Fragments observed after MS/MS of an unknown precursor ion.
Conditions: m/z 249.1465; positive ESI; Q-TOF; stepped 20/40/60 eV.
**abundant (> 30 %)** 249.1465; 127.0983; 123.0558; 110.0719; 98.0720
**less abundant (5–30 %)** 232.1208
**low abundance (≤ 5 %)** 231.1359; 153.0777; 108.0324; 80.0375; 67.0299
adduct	[M+H]+
formula	C11H16N6O
smiles	CCc1cc(C(=O)NCc2nnc(C)n2C)[nH]n1
